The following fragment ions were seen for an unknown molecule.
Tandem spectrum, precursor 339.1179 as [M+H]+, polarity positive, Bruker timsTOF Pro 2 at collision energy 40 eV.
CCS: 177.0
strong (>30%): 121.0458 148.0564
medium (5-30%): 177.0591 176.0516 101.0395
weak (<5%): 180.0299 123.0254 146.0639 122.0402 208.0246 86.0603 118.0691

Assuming [M+H]+, subtracting the adduct gives 339.1179 - 1.0073 = 338.1106 Da for the neutral.
Exam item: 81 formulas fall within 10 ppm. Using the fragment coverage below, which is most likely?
C16H19FN2O3S +1.7 ppm, 100%
C12H18F3N4O2P -3.9 ppm, 99%
C13H17F3N2O5 +4.9 ppm, 99%
In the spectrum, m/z 118.0691 is attributed to C5H12NS+ from C16H19FN2O3S, which C13H17F3N2O5 cannot reproduce.
The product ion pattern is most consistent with C16H19FN2O3S (mass error +1.7 ppm, RDBE 8).
Fragment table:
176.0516 C10H7FNO+, loss of C6H13NO2S
148.0564 C9H7FN+, loss of C7H13NO3S
Confirmed: CCCNC(=O)C(C)S(=O)Cc1coc(-c2cccc(F)c2)n1 (C16H19FN2O3S).
